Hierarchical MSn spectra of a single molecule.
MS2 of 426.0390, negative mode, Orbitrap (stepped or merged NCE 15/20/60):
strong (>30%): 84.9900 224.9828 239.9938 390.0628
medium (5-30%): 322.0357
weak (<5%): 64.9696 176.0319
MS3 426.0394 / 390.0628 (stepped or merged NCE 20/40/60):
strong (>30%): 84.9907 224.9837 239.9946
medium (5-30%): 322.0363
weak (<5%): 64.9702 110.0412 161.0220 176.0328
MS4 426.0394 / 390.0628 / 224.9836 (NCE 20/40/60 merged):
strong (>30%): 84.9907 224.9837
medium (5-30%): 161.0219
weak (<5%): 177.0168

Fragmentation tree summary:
C16H16ClF3NO5S-, minus ClH gives C16H15F3NO5S-, minus C9H11NO2 gives C7H4F3O3S-
Question: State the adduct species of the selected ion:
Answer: [M+Cl]-
Question: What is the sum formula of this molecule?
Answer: C16H16F3NO5S
Question: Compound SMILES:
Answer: O=S(=O)(NCC(O)(c1ccco1)C1CC1)c1ccc(OC(F)(F)F)cc1
